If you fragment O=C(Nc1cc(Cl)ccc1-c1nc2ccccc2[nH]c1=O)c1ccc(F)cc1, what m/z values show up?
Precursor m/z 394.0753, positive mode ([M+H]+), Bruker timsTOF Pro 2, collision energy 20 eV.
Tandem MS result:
# m/z | intensité
394.076 | 48
376.064 | 10
254.048 | 5
123.024 | 100
